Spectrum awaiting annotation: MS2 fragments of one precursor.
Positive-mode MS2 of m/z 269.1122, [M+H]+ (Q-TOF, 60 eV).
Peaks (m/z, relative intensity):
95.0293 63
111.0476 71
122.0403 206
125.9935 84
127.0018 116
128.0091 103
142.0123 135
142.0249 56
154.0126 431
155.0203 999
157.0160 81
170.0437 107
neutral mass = 268.1046
formula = C13H17FN2OS
smiles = C(=O)(CNc1ccc(SC)c(F)c1)NCC1CC1
